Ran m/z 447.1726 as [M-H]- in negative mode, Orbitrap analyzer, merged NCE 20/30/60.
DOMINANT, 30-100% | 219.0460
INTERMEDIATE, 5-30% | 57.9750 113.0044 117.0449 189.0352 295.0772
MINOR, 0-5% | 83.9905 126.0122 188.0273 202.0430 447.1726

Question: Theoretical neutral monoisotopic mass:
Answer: 448.1794
Question: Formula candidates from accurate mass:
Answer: C17H35F2N2O3PS2 (+0.9 ppm), C22H24N8OS (+1.1 ppm), C23H25N6O2P (+4.9 ppm); 107 CHNOPSFCl formulas within 5 ppm
Question: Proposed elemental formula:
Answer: C22H24N8OS
Question: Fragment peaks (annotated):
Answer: 295.0772 C14H11N6S-
Question: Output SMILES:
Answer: CN(C)c1nc(N)nc(CSc2nnc(CCc3ccccc3O)n2-c2ccccc2)n1
